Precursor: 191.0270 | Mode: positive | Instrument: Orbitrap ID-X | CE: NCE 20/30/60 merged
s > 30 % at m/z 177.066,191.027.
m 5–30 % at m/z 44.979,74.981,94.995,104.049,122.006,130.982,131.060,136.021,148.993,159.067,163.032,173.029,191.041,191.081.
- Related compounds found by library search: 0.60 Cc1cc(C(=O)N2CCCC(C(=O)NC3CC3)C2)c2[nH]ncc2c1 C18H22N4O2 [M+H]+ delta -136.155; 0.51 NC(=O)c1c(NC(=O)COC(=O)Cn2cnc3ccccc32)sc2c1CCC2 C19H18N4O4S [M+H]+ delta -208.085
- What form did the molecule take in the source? [M+H-H2O]+
- What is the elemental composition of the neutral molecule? C9H8N2O2S
- Losses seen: CO (carbon monoxide) to 163.032
- Suggested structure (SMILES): C(=O)(O)c1cc(-c2csc(C)n2)c[nH]1
